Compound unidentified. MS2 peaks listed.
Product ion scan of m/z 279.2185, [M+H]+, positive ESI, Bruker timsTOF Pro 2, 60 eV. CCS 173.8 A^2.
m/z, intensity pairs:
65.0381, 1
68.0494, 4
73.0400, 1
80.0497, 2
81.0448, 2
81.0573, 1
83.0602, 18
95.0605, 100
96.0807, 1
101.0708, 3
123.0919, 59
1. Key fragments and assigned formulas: 123.0919 C7H11N2+, 101.0708 C4H9N2O+, 95.0605 C5H7N2+, 83.0602 C4H7N2+, 68.0494 C4H6N+
2. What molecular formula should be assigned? C15H26N4O
3. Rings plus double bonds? 5
4. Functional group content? urea, pyrazole
5. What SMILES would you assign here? CCC1(CNC(=O)NCCCn2cc(C)cn2)CCC1
